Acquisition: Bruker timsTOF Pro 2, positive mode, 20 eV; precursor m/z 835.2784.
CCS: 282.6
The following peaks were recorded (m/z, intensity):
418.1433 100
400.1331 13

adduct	[2M+H]+
formula	C20H23N3O5S
fragments	418.1433 C20H24N3O5S+
